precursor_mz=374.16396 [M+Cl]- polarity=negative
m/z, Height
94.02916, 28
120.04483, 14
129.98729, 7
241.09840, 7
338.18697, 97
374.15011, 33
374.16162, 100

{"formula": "C20H25N3O2", "rdbe": "10", "groups": "amide, tertiary amine, benzene ring, pyridine, pyrrolidine", "name": "N-(4-ETHYLPHENYL)-6-OXO-1-[2-(PYRROLIDIN-1-YL)ETHYL]-1,6-DIHYDROPYRIDINE-3-CARBOXAMIDE", "smiles": "c1(CC)ccc(NC(=O)c2ccc(=O)n(CCN3CCCC3)c2)cc1", "instrument": "Orbitrap ID-X", "collision_energy": "NCE 15/20/60 merged"}
